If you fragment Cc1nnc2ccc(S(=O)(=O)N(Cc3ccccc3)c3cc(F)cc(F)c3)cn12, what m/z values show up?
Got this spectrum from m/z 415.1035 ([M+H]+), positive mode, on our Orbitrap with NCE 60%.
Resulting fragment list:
(133.063, 100.0%) (C7H7N3+) / (165.053, 24.8%) / (259.079, 23.5%) / (91.054, 14.3%) (C7H7+) / (260.086, 11.6%) / (55.041, 9.1%) / (218.052, 6.4%) / (109.063, 4.8%)
